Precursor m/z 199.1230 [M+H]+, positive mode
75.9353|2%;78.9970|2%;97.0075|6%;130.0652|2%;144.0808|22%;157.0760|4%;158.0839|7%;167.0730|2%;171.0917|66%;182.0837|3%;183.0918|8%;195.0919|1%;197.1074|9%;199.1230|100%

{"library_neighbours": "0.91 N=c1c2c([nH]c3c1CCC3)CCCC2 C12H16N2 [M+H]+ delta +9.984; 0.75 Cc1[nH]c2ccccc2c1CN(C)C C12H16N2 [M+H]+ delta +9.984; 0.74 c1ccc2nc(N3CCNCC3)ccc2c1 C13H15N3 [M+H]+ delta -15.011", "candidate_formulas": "C13H14N2 (+0.1 ppm)", "formula": "C13H14N2", "fragments": "183.0918 C12H11N2+, 171.0917 C11H11N2+, 158.0839 C10H10N2+, 157.0760 C10H9N2+", "class": "Benzoquinolines", "name": "Tacrine", "smiles": "Nc1c2c(nc3ccccc13)CCCC2", "instrument": "Orbitrap ID-X", "collision_energy": "NCE 60"}
